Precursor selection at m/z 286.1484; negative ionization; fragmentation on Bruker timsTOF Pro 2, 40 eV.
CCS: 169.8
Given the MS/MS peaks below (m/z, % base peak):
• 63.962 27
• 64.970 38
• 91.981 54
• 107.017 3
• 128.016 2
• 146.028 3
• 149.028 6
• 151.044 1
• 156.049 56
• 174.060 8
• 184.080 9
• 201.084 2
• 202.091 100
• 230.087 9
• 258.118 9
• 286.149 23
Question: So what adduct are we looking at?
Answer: [M-H]-
Question: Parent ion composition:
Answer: C14H24NO3S-
Question: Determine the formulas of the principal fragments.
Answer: 258.118 C12H20NO3S-; 230.087 C10H16NO3S-; 202.091 C9H16NO2S-; 184.080 C9H14NOS-; 156.049 C7H10NOS-; 91.981 CH2NO2S-; 64.970 HO2S-; 63.962 O2S-
Question: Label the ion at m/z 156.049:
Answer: C7H10NOS-
Question: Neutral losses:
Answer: C2H4 (ethylene) to 258.118
Question: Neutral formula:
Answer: C14H25NO3S
Question: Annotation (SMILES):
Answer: CC1OCCC1S(=O)(=O)NCC1(C2CCC2)CCC1
